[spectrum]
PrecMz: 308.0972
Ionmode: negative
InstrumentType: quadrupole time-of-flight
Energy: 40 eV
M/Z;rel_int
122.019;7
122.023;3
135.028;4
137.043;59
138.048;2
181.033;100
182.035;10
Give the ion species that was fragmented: [M-H]-
Neutral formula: C15H19NO4S
Deduced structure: c1(C2CC2C(=O)N2CCOC(CC(=O)O)C2)sccc1C
Proposed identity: 2-{4-[2-(3-methylthiophen-2-yl)cyclopropanecarbonyl]morpholin-2-yl}acetic acid
